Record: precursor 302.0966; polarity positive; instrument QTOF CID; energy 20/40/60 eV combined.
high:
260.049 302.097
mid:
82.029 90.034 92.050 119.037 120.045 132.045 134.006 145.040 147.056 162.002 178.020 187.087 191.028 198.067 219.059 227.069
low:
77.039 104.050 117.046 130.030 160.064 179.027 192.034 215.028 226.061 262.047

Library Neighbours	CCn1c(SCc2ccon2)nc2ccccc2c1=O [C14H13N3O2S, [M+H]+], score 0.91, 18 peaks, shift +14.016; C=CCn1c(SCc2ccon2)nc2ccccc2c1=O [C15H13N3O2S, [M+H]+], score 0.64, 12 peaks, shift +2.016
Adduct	[M+H]+
Neutral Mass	301.0885
Candidate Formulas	C23H11N (+0.6 ppm), C15H15N3O2S (+2.7 ppm), C20H12FNO (-3.2 ppm); 42 CHNOPSFCl formulas within 10 ppm
Formula	C15H15N3O2S
Fragments	260.049 C12H10N3O2S+; 219.059 C11H11N2OS+; 191.028 C9H7N2OS+; 187.087 C11H11N2O+; 178.020 C8H6N2OS+; 162.002 C8H4NOS+; 145.040 C8H5N2O+; 82.029 C4H4NO+
Groups	thioether; benzene ring; pyrimidine
Smiles	CCCn1c(SCc2ccon2)nc2ccccc2c1=O
